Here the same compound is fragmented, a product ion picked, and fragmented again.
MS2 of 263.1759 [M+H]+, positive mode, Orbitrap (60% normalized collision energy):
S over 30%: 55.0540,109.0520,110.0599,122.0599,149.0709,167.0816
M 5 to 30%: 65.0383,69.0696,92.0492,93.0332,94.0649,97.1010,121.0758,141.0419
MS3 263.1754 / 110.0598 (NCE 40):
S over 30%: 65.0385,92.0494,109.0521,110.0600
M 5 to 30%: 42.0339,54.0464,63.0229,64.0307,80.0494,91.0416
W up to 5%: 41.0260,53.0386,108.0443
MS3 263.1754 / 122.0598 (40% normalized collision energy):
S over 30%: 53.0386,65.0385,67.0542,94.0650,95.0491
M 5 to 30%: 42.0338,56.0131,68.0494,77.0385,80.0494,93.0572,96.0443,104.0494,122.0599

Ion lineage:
C15H23N2O2+, minus C9H15NO gives C6H8NO+
FORMULA	C15H22N2O2
SMILES	Cc1cc(C(=O)N(C)CC2CCCCC2)cc(=O)[nH]1
NAME	N-(cyclohexylmethyl)-2-hydroxy-N,6-dimethylpyridine-4-carboxamide
